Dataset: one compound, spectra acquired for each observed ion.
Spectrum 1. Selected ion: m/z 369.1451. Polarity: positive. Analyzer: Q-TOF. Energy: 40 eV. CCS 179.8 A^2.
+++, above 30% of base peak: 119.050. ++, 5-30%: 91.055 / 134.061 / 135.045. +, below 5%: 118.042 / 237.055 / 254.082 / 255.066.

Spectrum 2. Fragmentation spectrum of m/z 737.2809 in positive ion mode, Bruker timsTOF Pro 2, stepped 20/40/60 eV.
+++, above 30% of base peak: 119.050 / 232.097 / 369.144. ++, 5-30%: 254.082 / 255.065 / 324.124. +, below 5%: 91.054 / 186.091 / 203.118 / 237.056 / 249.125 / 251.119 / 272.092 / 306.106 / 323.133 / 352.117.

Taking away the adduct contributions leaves 368.1378 from 369.1451 as [M+H]+; 368.1368 from 737.2809 as [2M+H]+.
What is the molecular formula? C20H20N2O5. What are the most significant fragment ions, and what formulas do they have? from the [2M+H]+ precursor, 369.144 C20H21N2O5+, 324.124 C19H18NO4+, 254.082 C15H12NO3+, 232.097 C13H14NO3+, 119.050 C8H7O+. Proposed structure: NC(=O)c1ccccc1OCc1cccc(C(=O)N2CCCC2C(=O)O)c1.
